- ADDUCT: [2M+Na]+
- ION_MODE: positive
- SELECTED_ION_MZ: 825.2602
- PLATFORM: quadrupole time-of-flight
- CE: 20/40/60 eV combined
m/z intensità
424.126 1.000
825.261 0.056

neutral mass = 401.1351
formula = C21H18F3N3O2
